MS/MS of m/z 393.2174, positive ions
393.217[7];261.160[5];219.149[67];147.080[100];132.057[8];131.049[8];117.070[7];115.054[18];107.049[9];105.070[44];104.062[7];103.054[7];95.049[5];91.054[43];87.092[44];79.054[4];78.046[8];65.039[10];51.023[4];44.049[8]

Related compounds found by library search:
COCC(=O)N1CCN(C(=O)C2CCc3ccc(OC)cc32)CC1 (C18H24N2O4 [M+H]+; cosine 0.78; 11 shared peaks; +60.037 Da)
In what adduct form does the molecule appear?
[M+H]+
Exact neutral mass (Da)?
392.2100
Best-fit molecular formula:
C24H28N2O3
Can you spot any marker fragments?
91.054 = benzyl/tropylium
Please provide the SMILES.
COc1cccc2c1C(C(=O)N1CCN(C(=O)Cc3ccccc3C)CC1)CC2
Which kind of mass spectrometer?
Orbitrap ID-X, MSn scans merged into one pseudo-MS2
Which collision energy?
NCE 20/30/40/60 merged
